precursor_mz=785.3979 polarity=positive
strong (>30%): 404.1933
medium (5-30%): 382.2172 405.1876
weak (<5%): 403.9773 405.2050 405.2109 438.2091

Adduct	[2M+Na]+
Neutral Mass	381.2028
Formula	C20H26F3N3O
Instrument	Bruker timsTOF Pro 2
Collision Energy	20 eV
Ccs	271.3
